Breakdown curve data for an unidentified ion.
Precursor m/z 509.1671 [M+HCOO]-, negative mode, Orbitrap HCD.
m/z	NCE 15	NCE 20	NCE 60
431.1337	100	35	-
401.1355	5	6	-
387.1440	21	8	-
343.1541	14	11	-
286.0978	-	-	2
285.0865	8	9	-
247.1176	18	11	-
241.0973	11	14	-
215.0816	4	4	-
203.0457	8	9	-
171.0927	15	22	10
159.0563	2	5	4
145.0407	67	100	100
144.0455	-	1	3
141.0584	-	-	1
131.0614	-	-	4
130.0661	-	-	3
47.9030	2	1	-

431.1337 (C23H19N4O5-) is most intense at low collision energy but is overtaken by 145.0407 (C8H5N2O-) at high collision energy.
fragments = 431.1337 C23H19N4O5-, 241.0973 C14H13N2O2-, 171.0927 C11H11N2-, 145.0407 C8H5N2O-
formula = C24H24N4O6
class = Amino acids, peptides, and analogues
smiles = COC(=O)C(CC1(O)c2ccccc2N2C(=O)C(C)(C)N(O)C21)n1cnc2ccccc2c1=O
name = Tryptoquivaline R
